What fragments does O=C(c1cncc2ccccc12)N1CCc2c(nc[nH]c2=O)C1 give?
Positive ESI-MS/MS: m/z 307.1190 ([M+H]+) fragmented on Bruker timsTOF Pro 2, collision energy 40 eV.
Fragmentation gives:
92.050 0.06
115.055 0.07
123.056 0.04 <C6H7N2O+>
128.050 1.00 <C9H6N+>
130.065 0.26 <C9H8N+>
135.056 0.08 <C7H7N2O+>
150.067 0.08 <C7H8N3O+>
156.045 0.87 <C10H6NO+>
158.061 0.25 <C10H8NO+>
165.076 0.06
185.071 0.21 <C11H9N2O+>
207.091 0.04
234.103 0.05
262.098 0.11
290.093 0.04 <C17H12N3O2+>
307.120 0.23 <C17H15N4O2+>
CCS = 176.8
